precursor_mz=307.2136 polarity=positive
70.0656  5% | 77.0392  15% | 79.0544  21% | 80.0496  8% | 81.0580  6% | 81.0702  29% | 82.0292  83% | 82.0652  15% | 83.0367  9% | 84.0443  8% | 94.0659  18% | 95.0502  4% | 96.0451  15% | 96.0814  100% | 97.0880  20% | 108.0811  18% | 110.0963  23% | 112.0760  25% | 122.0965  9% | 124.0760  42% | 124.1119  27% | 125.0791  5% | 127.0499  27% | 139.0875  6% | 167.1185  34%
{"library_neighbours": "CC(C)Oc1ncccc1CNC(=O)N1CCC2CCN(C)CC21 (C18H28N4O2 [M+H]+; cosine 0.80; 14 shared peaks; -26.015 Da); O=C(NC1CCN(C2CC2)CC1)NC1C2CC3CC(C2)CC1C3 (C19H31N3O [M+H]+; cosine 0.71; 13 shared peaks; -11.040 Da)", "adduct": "[M+H]+", "neutral_mass": "306.2056", "formula": "C16H26N4O2", "smiles": "CCCc1ncc(CNC(=O)N2CCC3(CCN(C)C3)C2)o1", "instrument": "Bruker timsTOF Pro 2", "collision_energy": "60 eV", "ccs": "171.2"}
